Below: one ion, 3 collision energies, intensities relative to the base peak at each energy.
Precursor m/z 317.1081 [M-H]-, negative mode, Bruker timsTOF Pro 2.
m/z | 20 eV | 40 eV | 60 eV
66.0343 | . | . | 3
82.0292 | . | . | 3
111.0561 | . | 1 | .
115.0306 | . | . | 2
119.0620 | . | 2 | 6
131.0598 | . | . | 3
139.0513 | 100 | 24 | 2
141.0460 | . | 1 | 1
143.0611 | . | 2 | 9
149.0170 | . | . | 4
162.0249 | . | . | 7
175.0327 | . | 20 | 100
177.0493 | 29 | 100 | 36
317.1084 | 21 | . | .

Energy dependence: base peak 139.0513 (C6H7N2O2-) at low CE -> 175.0327 (C9H7N2S-) at high CE.
- Product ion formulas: 177.0493 C9H9N2S-; 175.0327 C9H7N2S-; 139.0513 C6H7N2O2-
- Elemental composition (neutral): C15H18N4O2S
- Name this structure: N-cyclopropyl-2-({2,4,5-trimethylthieno[2,3-d]pyrimidin-6-yl}formamido)acetamide
- 2D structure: Cc1nc(C)c2c(C)c(C(=O)NCC(=O)NC3CC3)sc2n1
